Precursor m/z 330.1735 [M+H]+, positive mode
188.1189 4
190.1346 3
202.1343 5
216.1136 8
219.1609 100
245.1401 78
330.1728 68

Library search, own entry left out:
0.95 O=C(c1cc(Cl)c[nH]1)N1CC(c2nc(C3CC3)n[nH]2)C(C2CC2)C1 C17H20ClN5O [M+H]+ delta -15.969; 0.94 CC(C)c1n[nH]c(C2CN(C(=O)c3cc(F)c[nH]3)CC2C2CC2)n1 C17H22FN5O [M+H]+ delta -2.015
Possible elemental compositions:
C14H21F2N5O2 (-0.3 ppm), C14H29F2NOS2 (+1.1 ppm), C17H20FN5O (+3.1 ppm), C12H29ClN3O3P (+8.3 ppm); 33 CHNOPSFCl formulas within 10 ppm
Predicted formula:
C17H20FN5O
What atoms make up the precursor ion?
C17H21FN5O+
Which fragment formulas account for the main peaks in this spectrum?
245.1401 C13H17N4O+; 219.1609 C12H19N4+; 216.1136 C12H14N3O+; 202.1343 C12H16N3+
Determine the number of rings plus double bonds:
10
Output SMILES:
O=C(c1cc(F)c[nH]1)N1CC(c2nc(C3CC3)n[nH]2)C(C2CC2)C1
Which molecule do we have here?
3-cyclopropyl-5-[(3R,4R)-4-cyclopropyl-1-(4-fluoro-1H-pyrrole-2-carbonyl)pyrrolidin-3-yl]-1H-1,2,4-triazole
Instrument:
Bruker timsTOF Pro 2
Energy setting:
20 eV
